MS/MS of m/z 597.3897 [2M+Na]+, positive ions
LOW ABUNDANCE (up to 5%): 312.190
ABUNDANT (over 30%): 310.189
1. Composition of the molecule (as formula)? C17H25N3O
2. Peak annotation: 310.189 C17H25N3NaO+
3. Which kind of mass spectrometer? Bruker timsTOF Pro 2
4. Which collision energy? 20 eV
5. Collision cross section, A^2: 259.9
